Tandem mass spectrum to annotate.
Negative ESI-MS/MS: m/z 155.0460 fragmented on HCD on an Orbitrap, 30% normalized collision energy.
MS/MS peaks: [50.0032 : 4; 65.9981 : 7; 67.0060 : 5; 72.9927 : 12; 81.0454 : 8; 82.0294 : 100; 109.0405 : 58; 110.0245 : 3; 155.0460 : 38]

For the [M-H]- case the neutral comes to 155.0460 + 1.0073 = 156.0533 Da.
5 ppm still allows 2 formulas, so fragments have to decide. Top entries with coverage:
C4H10F2N2S 0.0 ppm, 6%
C6H8N2O3 -1.4 ppm, 100%
m/z 82.0294 unexplained by C4H10F2N2S; explained by C6H8N2O3 as C4H4NO-.
C6H8N2O3 explains the most fragment signal, so it is taken as the formula (-1.4 ppm, 4 rings plus double bonds).
Fragment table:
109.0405 C5H5N2O-, loss of formic acid (or H2O + CO) (CH2O2)
82.0294 C4H4NO-, loss of C2H3NO2
81.0454 C4H5N2-, loss of C2H2O3
72.9927 C2HO3-, loss of C4H6N2
50.0032 C3N-, loss of C3H7NO3
Candidate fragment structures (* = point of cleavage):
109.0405 *C(O)c1cnn(C)c1
81.0454 *c1cnn(C)c1
72.9927 *C(O)C(=O)O
This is 2-hydroxy-2-(1-methyl-1H-pyrazol-4-yl)acetic acid (C6H8N2O3): Cn1cc(C(O)C(=O)O)cn1
